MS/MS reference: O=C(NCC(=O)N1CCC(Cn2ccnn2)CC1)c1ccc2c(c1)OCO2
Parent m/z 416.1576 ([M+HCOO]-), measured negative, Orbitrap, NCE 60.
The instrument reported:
{"x": [44.998, 68.025, 108.021, 120.021, 121.029, 121.065, 132.045, 148.040, 160.040, 175.027, 176.035, 262.144],
 "abundance": [999, 75, 58, 63, 71, 46, 102, 48, 57, 187, 53, 47],
 "assignment": ["CHO2-", "C2H2N3-", "", "", "C7H5O2-", "C8H9O-", "C8H6NO-", "C8H6NO2-", "C9H6NO2-", "", "C9H6NO3-", ""]}
